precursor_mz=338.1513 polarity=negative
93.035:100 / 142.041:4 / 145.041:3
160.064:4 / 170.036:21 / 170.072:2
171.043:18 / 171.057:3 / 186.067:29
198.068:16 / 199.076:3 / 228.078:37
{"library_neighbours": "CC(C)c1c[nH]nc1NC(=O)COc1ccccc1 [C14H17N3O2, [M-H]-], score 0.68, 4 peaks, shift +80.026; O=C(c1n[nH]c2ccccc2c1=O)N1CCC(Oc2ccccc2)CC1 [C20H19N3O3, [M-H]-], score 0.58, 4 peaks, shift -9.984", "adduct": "[M-H]-", "neutral_mass": "339.1583", "candidate_formulas": "C19H21N3O3 (+0.8 ppm), C14H22ClN7O (+3.4 ppm), C14H30ClN3S2 (+4.7 ppm), C12H26FN5OS2 (+6.8 ppm), C14H27FNO5P (-7.4 ppm); 45 CHNOPSFCl formulas within 10 ppm", "formula": "C19H21N3O3", "groups": "amide, lactam, aniline nitrogen, benzene ring", "smiles": "CC(COc1ccccc1)NC(=O)c1ccc2c(c1)NC(=O)CN2C", "instrument": "Bruker timsTOF Pro 2", "collision_energy": "60 eV", "ccs": "195.8"}
